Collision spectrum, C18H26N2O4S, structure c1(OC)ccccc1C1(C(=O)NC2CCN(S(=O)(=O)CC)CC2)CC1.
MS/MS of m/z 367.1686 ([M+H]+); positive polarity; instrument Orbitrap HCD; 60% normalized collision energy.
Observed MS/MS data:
abundant (above 30% of base peak): 91.054
less abundant (5-30%): 107.049, 117.070, 119.085, 132.057, 147.080
low abundance (below 5%): 84.081, 115.054, 129.070
